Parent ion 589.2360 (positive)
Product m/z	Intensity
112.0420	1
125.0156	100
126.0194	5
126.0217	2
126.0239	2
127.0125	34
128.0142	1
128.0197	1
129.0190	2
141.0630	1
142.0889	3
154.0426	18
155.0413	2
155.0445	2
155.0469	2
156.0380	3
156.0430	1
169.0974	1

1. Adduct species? [2M+H]+
2. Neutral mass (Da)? 294.1135
3. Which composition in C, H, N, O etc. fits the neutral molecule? C15H19ClN2O2
4. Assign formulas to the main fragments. 154.0426 C8H9ClN+, 125.0156 C7H6Cl+
5. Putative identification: 1-[(2-chlorophenyl)methyl]-5-oxo-N-(propan-2-yl)pyrrolidine-3-carboxamide
6. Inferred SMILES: CC(C)NC(=O)C1CC(=O)N(Cc2ccccc2Cl)C1
7. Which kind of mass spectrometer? Bruker timsTOF Pro 2
8. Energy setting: 60 eV
9. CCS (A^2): 242.7
